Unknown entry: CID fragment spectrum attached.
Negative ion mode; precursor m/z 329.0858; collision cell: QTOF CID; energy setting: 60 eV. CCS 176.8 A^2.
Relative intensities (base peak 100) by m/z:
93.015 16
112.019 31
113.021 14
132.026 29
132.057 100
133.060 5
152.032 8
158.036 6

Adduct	[M-H]-
Precursor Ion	C16H11F2N4O2-
Fragments	152.032 C8H4F2N-; 132.057 C7H6N3-; 132.026 C8H3FN-
Formula	C16H12F2N4O2
Rdbe	12
Smiles	O=C(CNC(=O)c1cc(F)cc(F)c1)Nc1nc2ccccc2[nH]1
